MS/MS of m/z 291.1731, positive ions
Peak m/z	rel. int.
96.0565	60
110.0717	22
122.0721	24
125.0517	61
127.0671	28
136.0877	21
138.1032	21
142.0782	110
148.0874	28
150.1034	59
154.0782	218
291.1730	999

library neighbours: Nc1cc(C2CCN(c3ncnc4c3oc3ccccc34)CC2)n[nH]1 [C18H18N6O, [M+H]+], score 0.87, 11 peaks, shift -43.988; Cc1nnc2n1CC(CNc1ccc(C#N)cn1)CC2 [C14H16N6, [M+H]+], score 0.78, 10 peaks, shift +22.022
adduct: [M+H]+
formula: C14H19FN6
rdbe: 8
smiles: Cc1nc(C)c(F)c(N2CCC(c3cc(N)[nH]n3)CC2)n1
instrument: Bruker timsTOF Pro 2
collision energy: stepped 20/40/60 eV
ccs: 169.8
